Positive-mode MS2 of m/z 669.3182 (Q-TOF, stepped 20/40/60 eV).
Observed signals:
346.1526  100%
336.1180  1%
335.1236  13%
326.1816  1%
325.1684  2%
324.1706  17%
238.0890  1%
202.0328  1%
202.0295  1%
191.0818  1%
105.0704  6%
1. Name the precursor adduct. [2M+Na]+
2. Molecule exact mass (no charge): 323.1634
3. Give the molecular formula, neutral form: C19H21N3O2
4. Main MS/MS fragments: 346.1526 C19H21N3NaO2+; 105.0704 C8H9+
5. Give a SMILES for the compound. Cc1ccc(CN2CC(C(=O)Nc3ncccc3C)CC2=O)cc1
